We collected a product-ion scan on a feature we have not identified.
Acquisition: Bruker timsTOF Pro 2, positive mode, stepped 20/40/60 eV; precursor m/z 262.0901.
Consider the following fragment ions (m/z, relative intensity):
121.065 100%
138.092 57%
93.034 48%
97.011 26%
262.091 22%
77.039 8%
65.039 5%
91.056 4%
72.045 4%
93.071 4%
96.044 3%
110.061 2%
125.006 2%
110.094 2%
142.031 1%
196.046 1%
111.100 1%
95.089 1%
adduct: [M+H-H2O]+
neutral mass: 279.0929
precursor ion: C14H16NO2S+
fragments: 138.092 C8H12NO+; 121.065 C8H9O+; 97.011 C5H5S+; 93.034 C6H5O+; 77.039 C6H5+
formula: C14H17NO3S
smiles: O=C(Cc1ccsc1)NC1C2CCC(C2)C1C(=O)O
